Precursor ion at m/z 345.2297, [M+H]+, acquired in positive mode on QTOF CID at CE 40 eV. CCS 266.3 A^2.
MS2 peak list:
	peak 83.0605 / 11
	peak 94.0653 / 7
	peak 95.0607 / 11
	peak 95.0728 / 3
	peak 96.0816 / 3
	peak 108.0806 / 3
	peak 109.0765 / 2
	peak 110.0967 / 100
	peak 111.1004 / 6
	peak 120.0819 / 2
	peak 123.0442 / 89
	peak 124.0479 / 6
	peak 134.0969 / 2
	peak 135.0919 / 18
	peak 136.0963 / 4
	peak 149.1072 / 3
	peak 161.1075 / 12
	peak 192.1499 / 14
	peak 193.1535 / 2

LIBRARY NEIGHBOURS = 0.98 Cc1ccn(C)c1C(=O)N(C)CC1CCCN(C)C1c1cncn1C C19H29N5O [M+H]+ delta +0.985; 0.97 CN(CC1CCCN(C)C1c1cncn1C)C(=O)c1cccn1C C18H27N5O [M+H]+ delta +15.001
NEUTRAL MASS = 344.2212
FORMULA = C19H28N4O2
SMILES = Cc1coc(C)c1C(=O)N(C)CC1CCCN(C)C1c1cncn1C
